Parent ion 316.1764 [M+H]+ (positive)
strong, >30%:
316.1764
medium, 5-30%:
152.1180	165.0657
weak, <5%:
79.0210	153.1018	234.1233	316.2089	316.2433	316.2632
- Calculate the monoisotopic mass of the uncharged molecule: 315.1695
- So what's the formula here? C16H21N5O2
- In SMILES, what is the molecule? C(=O)(Cn1cnc(C)c(C)c1=O)N1CC(Cn2cc(C)cn2)C1
- Name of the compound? 5,6-dimethyl-3-(2-{3-[(4-methyl-1H-pyrazol-1-yl)methyl]azetidin-1-yl}-2-oxoethyl)-3,4-dihydropyrimidin-4-one
- MS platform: Orbitrap ID-X
- Energy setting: NCE 20%
